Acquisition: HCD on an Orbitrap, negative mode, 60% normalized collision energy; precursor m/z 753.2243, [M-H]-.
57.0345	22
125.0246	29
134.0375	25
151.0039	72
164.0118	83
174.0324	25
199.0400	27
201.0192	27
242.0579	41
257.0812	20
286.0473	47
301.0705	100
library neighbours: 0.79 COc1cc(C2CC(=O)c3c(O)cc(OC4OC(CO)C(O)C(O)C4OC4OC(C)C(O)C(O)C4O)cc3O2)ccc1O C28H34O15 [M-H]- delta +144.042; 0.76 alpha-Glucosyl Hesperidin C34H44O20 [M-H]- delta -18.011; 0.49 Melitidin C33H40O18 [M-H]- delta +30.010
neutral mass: 754.2320
formula: C34H42O19
fragments: 301.0705 C16H13O6-; 164.0118 C8H4O4-; 151.0039 C7H3O4-
class: Phenylpropanoids and polyketides > Flavonoids > Flavonoid glycosides
groups: carboxylic acid; ester; ketone; phenol; alcohol; methoxy; glycoside
smiles: COc1cc(C2CC(=O)c3c(O)cc(OC4OC(COC(=O)CC(C)(O)CC(=O)O)C(O)C(O)C4OC4OC(C)C(O)C(O)C4O)cc3O2)ccc1O
